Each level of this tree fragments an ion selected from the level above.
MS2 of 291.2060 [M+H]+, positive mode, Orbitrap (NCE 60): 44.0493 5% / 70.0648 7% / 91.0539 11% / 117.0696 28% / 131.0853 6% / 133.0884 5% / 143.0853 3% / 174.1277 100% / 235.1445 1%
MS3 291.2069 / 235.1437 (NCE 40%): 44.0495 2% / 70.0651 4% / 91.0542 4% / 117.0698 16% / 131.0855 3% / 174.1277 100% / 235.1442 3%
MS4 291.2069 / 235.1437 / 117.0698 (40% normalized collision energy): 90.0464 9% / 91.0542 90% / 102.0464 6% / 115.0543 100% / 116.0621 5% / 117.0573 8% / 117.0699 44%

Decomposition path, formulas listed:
C17H27N2O2+, minus C4H8 gives C13H19N2O2+, minus C4H10N2O2 gives C9H9+
formula	C17H26N2O2
smiles	CN1CC(NC(=O)OC(C)(C)C)CC(c2ccccc2)C1
